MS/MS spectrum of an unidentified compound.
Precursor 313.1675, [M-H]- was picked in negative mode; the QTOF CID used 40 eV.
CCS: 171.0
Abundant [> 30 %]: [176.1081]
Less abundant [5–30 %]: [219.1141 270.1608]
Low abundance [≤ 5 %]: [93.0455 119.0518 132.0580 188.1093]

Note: [M-H]- assumed; M = 313.1675 + 1.0073 = 314.1748 Da.
My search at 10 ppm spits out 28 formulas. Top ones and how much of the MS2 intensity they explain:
C17H22N4O2 +1.6 ppm, 100%
C14H23FN4O3 -2.0 ppm, 100%
C15H27N2O3P -3.7 ppm, 100%
Equal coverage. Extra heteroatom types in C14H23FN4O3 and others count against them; C17H22N4O2 stands (+1.6 ppm, RDBE 9).
Annotated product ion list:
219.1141 C12H15N2O2-, loss of C5H6N2
176.1081 C11H14NO-, loss of C6H7N3O
The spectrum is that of 4-(4-hydroxyphenyl)-N-[(3-methyl-1H-pyrazol-4-yl)methyl]piperidine-1-carboxamide, C17H22N4O2, SMILES Cc1n[nH]cc1CNC(=O)N1CCC(c2ccc(O)cc2)CC1.
